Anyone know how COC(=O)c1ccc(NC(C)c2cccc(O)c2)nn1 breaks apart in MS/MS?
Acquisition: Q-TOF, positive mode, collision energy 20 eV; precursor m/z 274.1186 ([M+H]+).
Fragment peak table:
93.071 2 C7H9+
94.040 3 C4H4N3+
103.055 2 C8H7+
121.065 86 C8H9O+
122.035 39 C5H4N3O+
154.061 100 C6H8N3O2+
242.093 42 C13H12N3O2+
260.104 4 C13H14N3O3+
274.120 20 C14H16N3O3+
CCS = 165.9
